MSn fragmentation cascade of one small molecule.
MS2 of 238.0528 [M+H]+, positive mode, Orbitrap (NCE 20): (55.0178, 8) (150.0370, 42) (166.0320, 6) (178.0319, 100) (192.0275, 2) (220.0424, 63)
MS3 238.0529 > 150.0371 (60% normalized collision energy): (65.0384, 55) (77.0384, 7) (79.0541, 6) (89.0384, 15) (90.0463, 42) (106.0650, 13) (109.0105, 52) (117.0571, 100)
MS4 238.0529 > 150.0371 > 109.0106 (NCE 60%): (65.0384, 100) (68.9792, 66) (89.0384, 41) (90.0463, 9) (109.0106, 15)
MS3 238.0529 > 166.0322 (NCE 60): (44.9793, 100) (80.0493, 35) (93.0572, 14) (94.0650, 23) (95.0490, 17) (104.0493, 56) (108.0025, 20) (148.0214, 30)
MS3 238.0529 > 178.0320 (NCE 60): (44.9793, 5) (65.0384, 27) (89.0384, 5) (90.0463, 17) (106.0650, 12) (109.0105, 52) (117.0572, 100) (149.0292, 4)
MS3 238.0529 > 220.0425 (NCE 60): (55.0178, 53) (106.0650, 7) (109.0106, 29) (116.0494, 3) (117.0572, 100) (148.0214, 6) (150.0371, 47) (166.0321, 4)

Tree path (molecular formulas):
C11H12NO3S+ -(C3H4O3)-> C8H8NS+ -(C2H3N)-> C6H5S+
C11H12NO3S+ -(C3H4O2)-> C8H8NOS+
C11H12NO3S+ -(C2H4O2)-> C9H8NOS+
C11H12NO3S+ -(H2O)-> C11H10NO2S+
formula: C11H11NO3S
smiles: O=C(O)CCN1C(=O)CSc2ccccc21
